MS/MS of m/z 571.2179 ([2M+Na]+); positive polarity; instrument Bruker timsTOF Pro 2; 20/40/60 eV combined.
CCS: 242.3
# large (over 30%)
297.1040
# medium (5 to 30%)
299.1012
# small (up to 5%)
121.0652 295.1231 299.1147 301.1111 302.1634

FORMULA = C15H18N2OS
NAME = 1-(1-benzothiophene-3-carbonyl)-4-methylpiperidin-4-amine
SMILES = CC1(N)CCN(C(=O)c2csc3ccccc23)CC1
